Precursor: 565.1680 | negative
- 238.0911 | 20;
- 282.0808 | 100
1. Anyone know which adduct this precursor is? [2M-H]-
2. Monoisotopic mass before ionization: 283.0878
3. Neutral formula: C13H17NO4S
4. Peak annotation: 282.0808 C13H16NO4S-, 238.0911 C12H16NO2S-
5. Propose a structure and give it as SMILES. Cc1scc(C(=O)N2CCOCC2CC(=O)O)c1C
6. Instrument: Bruker timsTOF Pro 2
7. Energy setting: stepped 20/40/60 eV
8. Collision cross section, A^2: 226.5
